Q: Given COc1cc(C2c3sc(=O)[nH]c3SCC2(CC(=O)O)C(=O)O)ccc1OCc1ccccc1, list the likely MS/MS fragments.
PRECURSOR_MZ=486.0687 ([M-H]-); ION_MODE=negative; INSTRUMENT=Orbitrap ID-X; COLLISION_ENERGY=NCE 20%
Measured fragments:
338.1204 (100), 398.0873 (52), 442.0773 (51), 307.0325 (29), 247.0657 (26), 382.1105 (25), 246.0581 (12), 348.1229 (9), 130.9495 (9), 304.1330 (9), 213.0776 (6)
